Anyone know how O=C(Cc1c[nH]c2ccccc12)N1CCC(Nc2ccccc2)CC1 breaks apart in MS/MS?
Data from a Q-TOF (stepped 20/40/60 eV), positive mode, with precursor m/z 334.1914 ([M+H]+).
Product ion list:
strong (>30%): 130.066 [C9H8N+] 334.192 [C21H24N3O+]
medium (5-30%): 84.081 [C5H10N+] 177.140 [C11H17N2+] 199.088 [C12H11N2O+] 241.135 [C15H17N2O+]
weak (<5%): 77.039 [C6H5+] 103.055 [C8H7+] 158.061 [C10H8NO+] 171.093 [C11H11N2+]
